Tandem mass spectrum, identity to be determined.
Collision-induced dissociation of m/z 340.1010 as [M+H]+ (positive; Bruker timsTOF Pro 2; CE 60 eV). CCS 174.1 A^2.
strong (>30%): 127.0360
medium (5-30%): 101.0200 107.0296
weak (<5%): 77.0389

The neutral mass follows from [M+H]+ as 340.1010 - 1.0073 = 339.0937 Da.
Candidates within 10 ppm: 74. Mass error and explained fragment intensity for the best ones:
C9H13ClF3N9 +0.8 ppm, 100%
C17H11F2N5O +1.6 ppm, 100%
C14H12F3N5O2 -1.7 ppm, 100%
C13H16F3NO6 +2.2 ppm, 100%
C17H19F2NS2 +3.0 ppm, 100%
Fragment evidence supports C17H11F2N5O and C9H13ClF3N9 equally; accepted formula C17H11F2N5O at +1.6 ppm with RDBE 14.
Can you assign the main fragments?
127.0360 C7H5F2+, loss of C10H7N5O
107.0296 C7H4F+, loss of C10H8FN5O
Candidate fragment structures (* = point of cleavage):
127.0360 *Cc1ccc(F)cc1F
Structure: O=c1c2cnn(-c3ccccc3)c2nnn1Cc1ccc(F)cc1F (C17H11F2N5O).
